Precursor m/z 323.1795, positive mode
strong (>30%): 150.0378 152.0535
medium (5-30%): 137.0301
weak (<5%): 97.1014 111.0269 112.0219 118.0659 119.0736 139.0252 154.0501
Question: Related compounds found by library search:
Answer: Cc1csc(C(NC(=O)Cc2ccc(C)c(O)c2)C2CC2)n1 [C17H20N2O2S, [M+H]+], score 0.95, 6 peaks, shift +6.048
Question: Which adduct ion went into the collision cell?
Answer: [M+H]+
Question: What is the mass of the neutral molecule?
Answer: 322.1715
Question: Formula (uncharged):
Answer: C17H26N2O2S
Question: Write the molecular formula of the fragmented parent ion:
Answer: C17H27N2O2S+
Question: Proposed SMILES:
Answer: Cc1csc(C(NC(=O)COC2CCCC(C)C2)C2CC2)n1
Question: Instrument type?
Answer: Bruker timsTOF Pro 2
Question: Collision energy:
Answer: 40 eV
Question: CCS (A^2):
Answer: 183.3
